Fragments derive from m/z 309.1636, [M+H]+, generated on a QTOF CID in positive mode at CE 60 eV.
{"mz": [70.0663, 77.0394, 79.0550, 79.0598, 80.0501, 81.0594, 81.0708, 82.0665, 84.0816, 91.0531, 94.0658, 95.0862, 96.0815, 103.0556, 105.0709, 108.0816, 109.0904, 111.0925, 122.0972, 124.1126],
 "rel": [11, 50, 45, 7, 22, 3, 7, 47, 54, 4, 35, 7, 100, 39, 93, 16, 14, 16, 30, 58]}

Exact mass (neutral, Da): 308.1558
What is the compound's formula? C16H24N2O2S
What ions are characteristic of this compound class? 84.0816 = tetrahydropyridinium (piperidine type), 77.0394 = phenyl
Which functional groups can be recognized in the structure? tertiary amine, sulfonamide, benzene ring, piperidine
Compound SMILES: C1(N2CCC(NS(=O)(=O)CCc3ccccc3)CC2)CC1
Identify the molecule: N-(1-cyclopropylpiperidin-4-yl)-2-phenylethane-1-sulfonamide
